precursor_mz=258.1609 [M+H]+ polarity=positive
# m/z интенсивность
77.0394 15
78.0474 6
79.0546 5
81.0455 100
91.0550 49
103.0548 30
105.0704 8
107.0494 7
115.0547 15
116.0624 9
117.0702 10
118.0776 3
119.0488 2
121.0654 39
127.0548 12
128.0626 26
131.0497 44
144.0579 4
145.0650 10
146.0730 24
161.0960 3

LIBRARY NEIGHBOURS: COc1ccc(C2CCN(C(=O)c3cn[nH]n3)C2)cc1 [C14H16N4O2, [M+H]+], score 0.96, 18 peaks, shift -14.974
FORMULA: C15H19N3O
FRAGMENTS: 131.0497 C9H7O+, 128.0626 C10H8+, 121.0654 C8H9O+, 115.0547 C9H7+, 103.0548 C8H7+, 91.0550 C7H7+, 81.0455 C4H5N2+, 77.0394 C6H5+
SMILES: COc1cccc(C2CCCN2Cc2c[nH]cn2)c1
INSTRUMENT: Bruker timsTOF Pro 2
COLLISION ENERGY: 60 eV
CCS: 161.9
